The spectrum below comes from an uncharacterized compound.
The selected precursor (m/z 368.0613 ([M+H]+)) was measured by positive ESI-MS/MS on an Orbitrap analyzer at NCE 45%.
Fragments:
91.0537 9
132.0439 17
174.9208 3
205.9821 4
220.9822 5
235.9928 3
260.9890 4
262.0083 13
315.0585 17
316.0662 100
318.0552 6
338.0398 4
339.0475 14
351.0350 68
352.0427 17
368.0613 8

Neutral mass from [M+H]+: 368.0613 - 1.0073 = 367.0540 Da.
Formula: C19H14ClN3OS, -1.6 ppm, RDBE 14 (one of 72 candidates at 5 ppm).
Fragments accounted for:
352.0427 C19H13ClN2OS+, loss of H2N
351.0350 C19H12ClN2OS+, loss of ammonia (H3N)
315.0585 C19H11N2OS+, loss of ClH4N
260.9890 C12H6ClN2OS+, loss of C7H9N
91.0537 C7H7+, loss of C12H8ClN3OS; benzyl/tropylium
Bond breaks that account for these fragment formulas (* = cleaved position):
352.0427 *n1c(Cc2ccccc2)nc2scc(-c3ccc(Cl)cc3)c2c1=O
351.0350 *n1c(Cc2ccccc2)nc2scc(-c3ccc(Cl)cc3)c2c1=O
315.0585 *c1ccc(-c2csc3nc(Cc4ccccc4)n(*)c(=O)c23)cc1
260.9890 *c1nc2scc(-c3ccc(Cl)cc3)c2c(=O)n1*
Conclusion: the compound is c1cccc(Cc2nc3scc(-c4ccc(Cl)cc4)c3c(=O)n2N)c1, formula C19H14ClN3OS.
